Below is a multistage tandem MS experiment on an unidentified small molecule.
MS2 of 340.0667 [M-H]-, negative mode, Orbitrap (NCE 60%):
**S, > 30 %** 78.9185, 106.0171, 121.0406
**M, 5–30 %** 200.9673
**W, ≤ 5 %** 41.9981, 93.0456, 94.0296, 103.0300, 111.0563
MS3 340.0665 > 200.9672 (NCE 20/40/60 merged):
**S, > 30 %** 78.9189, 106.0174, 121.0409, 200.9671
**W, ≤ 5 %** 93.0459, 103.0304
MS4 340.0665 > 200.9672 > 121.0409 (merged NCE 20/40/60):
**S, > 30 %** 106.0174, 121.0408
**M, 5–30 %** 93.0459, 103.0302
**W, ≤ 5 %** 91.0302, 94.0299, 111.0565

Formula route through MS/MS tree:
C14H19BrN3O2- -(C8H13NO)-> C6H6BrN2O- -(BrH)-> C6H5N2O-
1. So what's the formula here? C14H20BrN3O2
2. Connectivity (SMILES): C(NC(=O)Nc1cc(=O)n(C)cc1Br)C1(C(C)C)CC1
3. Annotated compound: 1-(5-bromo-1-methyl-2-oxo-1,2-dihydropyridin-4-yl)-3-{[1-(propan-2-yl)cyclopropyl]methyl}urea
